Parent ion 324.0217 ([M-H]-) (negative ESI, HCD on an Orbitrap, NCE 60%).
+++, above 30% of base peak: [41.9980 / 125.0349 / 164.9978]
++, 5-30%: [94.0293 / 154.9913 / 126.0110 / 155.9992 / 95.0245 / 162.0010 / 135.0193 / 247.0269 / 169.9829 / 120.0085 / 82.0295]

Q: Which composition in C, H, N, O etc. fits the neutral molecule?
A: C13H12ClN3O3S
Q: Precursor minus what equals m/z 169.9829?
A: C6H6N2O3
Q: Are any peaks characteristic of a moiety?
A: 41.9980 = cyanate
Q: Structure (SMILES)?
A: O=C(CSCc1cc(=O)[nH]c(=O)[nH]1)Nc1ccc(Cl)cc1
